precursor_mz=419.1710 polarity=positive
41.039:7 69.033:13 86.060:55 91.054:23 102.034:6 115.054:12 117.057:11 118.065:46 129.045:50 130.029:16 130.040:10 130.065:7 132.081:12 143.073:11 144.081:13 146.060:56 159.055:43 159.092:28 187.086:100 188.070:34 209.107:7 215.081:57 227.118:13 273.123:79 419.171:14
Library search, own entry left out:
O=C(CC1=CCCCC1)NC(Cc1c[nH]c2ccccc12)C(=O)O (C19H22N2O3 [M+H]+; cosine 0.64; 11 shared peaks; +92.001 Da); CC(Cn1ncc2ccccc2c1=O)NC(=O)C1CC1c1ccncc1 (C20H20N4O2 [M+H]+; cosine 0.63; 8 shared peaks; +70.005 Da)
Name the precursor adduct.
[M+H]+
Formula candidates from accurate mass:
C23H22N4O4 (-0.9 ppm), C18H23ClN8O2 (+1.1 ppm), C16H22N10O2S (-2.6 ppm), C20H23FN4O5 (-3.6 ppm); 80 CHNOPSFCl formulas within 5 ppm
MolecularFormula:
C23H22N4O4
Assign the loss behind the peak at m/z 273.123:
C8H6N2O
Q: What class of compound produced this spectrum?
Carboxylic acids and derivatives
Write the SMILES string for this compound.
O=C(CCCn1cnc2ccccc2c1=O)NC(Cc1c[nH]c2ccccc12)C(=O)O
Instrument:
Orbitrap ID-X, MSn scans merged into one pseudo-MS2
CE:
NCE 20/30/40/60 merged
